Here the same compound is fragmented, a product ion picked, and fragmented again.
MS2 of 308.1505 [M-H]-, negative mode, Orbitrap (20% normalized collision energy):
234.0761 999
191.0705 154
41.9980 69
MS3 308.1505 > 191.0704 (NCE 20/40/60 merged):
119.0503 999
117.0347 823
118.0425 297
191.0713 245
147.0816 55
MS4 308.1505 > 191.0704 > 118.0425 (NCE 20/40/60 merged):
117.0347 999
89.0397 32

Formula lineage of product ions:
C16H22NO5- -(C5H11NO2)-> C11H11O3- -(C3H5O2)-> C8H6O-
1. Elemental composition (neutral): C16H23NO5
2. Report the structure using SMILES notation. c1cc(OCC)ccc1CC(NC(=O)OC(C)(C)C)C(=O)O
